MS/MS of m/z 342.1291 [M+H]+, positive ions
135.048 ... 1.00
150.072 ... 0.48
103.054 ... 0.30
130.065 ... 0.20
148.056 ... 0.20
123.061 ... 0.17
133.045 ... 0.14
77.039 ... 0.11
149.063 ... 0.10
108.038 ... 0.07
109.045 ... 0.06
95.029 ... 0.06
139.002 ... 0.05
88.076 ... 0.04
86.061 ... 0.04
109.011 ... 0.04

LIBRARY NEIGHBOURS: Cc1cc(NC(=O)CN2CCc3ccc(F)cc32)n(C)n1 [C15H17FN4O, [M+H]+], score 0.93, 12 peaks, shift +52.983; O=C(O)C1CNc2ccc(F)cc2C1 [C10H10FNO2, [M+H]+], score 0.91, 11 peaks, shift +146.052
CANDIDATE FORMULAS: C15H20FN3O3S (+2.6 ppm), C11H19F3N5O2P (-3.0 ppm), C10H23N5O4S2 (+7.8 ppm); 63 CHNOPSFCl formulas within 10 ppm
FORMULA: C15H20FN3O3S
SMILES: COCCN(CCC#N)S(=O)(=O)N1CCc2cc(F)ccc2C1
INSTRUMENT: Bruker timsTOF Pro 2
COLLISION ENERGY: 60 eV
CCS: 168.3
